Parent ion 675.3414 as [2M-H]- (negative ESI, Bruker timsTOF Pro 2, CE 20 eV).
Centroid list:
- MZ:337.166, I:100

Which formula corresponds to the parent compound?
C19H22N4O2
Note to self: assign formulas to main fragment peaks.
337.166 C19H21N4O2-
